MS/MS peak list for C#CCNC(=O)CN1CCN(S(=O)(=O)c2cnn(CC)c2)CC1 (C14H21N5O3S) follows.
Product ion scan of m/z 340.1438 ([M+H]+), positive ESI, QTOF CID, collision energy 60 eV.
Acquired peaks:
LOW (below 5%) at m/z 80.0497 [C5H6N+] / 161.0164 / 114.9948 [C3H3N2OS+] / 143.0274 [C5H7N2OS+] / 67.0295 [C3H3N2+].
MID (5-30%) at m/z 83.0607 [C4H7N2+] / 68.0497 [C4H6N+] / 82.0528 [C4H6N2+] / 96.0689 [C5H8N2+] / 95.0605 [C5H7N2+] / 111.0552 [C5H7N2O+] / 84.0685 [C4H8N2+] / 130.9911 [C3H3N2O2S+] / 85.0759 [C4H9N2+].
HIGH (above 30% of base peak) at m/z 97.0764 [C5H9N2+] / 99.0920 [C5H11N2+] / 159.0227 / 70.0656 [C4H8N+] / 81.0450 [C4H5N2+] / 109.0765 [C6H9N2+].
